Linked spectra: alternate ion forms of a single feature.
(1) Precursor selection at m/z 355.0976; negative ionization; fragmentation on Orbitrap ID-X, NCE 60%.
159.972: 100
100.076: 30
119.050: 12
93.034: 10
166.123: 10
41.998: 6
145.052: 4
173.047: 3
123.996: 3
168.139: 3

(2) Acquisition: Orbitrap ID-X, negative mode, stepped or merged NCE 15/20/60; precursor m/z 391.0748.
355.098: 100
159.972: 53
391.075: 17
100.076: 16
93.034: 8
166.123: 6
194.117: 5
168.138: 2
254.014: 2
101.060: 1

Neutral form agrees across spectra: 356.1049 from 355.0976 as [M-H]-; 356.1054 from 391.0748 as [M+Cl]-.
- Formula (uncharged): C17H22Cl2N2O2
- Major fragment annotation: from the [M+Cl]- precursor, 355.098 C17H21Cl2N2O2-, 166.123 C10H16NO-, 159.972 C6H4Cl2N-, 100.076 C5H10NO-, 93.034 C6H5O-
- Identify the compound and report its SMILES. CC(C)(C)C(=O)N1CCC(C(=O)Nc2ccc(Cl)c(Cl)c2)CC1
